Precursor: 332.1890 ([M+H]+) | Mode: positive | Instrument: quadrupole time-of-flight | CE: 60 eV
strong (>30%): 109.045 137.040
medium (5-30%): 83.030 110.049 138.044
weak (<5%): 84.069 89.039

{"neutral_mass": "331.1808", "formula": "C17H22FN5O", "fragments": "137.040 C8H6FO+; 109.045 C7H6F+", "smiles": "N1(Cc2n[nH]c(CC)n2)CCN(C(=O)c2ccc(C)c(F)c2)CC1"}
